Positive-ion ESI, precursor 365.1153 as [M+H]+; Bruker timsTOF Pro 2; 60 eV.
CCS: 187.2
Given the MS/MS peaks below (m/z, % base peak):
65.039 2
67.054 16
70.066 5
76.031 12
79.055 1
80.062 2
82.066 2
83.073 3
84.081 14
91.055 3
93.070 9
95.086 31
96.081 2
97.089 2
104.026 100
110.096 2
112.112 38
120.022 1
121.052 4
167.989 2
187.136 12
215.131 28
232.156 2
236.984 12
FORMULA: C15H19F3N2O3S
GROUPS: amide, sulfone, primary amine, benzene ring, piperidine, trifluoromethyl
NAME: 1-[1-(4-trifluoromethanesulfonylbenzoyl)piperidin-2-yl]ethan-1-amine
SMILES: CC(N)C1CCCCN1C(=O)c1ccc(S(=O)(=O)C(F)(F)F)cc1
